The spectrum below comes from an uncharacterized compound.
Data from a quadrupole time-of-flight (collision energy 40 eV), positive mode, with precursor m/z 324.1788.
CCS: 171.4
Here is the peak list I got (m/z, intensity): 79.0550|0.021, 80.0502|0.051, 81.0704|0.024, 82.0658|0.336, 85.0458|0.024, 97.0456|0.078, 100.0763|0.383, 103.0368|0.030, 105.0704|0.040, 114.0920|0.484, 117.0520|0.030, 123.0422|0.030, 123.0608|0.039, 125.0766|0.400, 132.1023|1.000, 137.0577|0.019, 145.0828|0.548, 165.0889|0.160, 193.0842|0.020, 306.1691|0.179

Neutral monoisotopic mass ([M+H]+): 324.1788 - 1.0073 = 323.1715 Da
My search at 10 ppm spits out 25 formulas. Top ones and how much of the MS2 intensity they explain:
C15H24F3NO3 +2.2 ppm, 96%
C15H27F2NO2S -4.7 ppm, 85%
C18H23F2NO2 +5.7 ppm, 87%
C15H24F3NO3 explains m/z 165.0889 as C8H12F3+, a fragment for which C18H23F2NO2 has no subformula.
With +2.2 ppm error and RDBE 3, C15H24F3NO3 fits the fragments better than the alternatives.
Reading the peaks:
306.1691 C15H23F3NO2+, loss of water (H2O)
165.0889 C8H12F3+, loss of C7H13NO3
145.0828 C8H11F2+, loss of C7H14FNO3
132.1023 C6H14NO2+, loss of C9H11F3O
125.0766 C8H10F+, loss of C7H15F2NO3
114.0920 C6H12NO+, loss of C9H13F3O2
105.0704 C8H9+, loss of C7H16F3NO3
100.0763 C5H10NO+, loss of C10H15F3O2
82.0658 C5H8N+, loss of C10H17F3O3
It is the C15H24F3NO3 compound drawn as O=C(CC1CCC(C(F)(F)F)CC1)N1CC(OC)CC1CO.
